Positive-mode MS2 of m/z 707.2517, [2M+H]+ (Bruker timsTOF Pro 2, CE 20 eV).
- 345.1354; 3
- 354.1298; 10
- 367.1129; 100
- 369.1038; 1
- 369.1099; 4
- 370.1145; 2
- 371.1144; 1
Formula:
C16H20FN3O3S
